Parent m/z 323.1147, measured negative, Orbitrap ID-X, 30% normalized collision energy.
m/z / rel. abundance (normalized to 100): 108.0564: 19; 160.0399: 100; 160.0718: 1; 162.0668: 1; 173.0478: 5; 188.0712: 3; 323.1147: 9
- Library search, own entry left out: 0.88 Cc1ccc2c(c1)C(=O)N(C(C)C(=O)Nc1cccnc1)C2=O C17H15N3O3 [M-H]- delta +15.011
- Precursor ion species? [M-H]-
- Composition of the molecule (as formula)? C17H16N4O3
- Tentative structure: Cc1ccc2c(c1)C(=O)N(C(C)C(=O)Nc1ccnc(C)n1)C2=O
